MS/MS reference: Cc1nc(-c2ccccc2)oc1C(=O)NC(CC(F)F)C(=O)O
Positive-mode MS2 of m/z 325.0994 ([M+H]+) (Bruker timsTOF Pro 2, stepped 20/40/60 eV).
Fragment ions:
{325.100,999 105.034,371 104.050,320 259.088,231 186.056,183 279.094,147 77.039,132 158.060,87 91.054,76 160.076,67 130.066,52 103.054,44}
CCS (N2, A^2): 174.6
